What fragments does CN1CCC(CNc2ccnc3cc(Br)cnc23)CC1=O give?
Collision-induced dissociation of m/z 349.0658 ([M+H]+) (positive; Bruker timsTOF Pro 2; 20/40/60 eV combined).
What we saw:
82.065	18
112.076	8
126.092	61
145.064	14
208.971	8
223.982	30
349.066	100
CCS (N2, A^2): 170.6
